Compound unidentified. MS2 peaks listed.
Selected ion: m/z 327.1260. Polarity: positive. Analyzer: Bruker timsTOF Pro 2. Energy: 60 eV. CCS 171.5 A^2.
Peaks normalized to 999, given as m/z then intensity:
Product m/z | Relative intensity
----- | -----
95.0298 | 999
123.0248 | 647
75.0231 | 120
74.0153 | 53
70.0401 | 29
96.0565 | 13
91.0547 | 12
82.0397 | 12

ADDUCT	[M+H]+
FORMULA	C17H15FN4O2
SMILES	O=C(Nc1cccc(OCCn2cncn2)c1)c1ccc(F)cc1
